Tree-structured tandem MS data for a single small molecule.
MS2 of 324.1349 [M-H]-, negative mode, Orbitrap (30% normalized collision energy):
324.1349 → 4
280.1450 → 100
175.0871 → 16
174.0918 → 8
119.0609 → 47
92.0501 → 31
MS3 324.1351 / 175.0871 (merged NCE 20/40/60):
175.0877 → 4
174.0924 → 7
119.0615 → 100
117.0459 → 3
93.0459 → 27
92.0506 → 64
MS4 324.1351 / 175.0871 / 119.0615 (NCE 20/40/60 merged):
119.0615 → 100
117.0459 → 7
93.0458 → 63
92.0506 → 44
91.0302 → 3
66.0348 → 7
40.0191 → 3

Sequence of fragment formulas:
C18H18N3O3-, minus C8H7NO2 gives C10H11N2O-, minus C3H4O gives C7H7N2-
Question: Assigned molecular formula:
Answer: C18H19N3O3
Question: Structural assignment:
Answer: C1CCC(C(=O)Nc2ccccc2)CN1c1cccc(C(=O)O)n1
